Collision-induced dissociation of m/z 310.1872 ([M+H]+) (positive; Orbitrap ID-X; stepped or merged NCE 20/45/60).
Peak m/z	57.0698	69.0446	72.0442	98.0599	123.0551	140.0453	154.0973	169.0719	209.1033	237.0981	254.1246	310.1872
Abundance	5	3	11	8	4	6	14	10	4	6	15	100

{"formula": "C14H23N5O3", "smiles": "COc1nc(OC)nc(N2CCC(C(=O)NC(C)(C)C)C2)n1"}
